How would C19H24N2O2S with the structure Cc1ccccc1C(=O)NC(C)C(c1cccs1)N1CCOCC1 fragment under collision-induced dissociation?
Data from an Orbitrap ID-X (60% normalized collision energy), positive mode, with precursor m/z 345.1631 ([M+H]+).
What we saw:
91.054 <19> <C7H7+>
109.064 <6> <C7H9O+>
119.049 <100> <C8H7O+>
